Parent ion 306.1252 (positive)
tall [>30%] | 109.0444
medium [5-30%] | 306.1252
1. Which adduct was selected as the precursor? [M+H]+
2. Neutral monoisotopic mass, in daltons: 305.1176
3. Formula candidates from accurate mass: C16H20NO3P (-0.5 ppm), C8H16FN9OS (-1.1 ppm), C15H16FN3O3 (+1.2 ppm), C9H22Cl2FN5O (-2.0 ppm); 21 CHNOPSFCl formulas within 5 ppm
4. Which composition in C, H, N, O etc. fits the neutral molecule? C15H16FN3O3
5. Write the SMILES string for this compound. CCOC(=O)c1cc(C(=O)NCc2cccc(F)c2)nn1C
6. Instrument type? Orbitrap ID-X
7. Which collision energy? NCE 15%
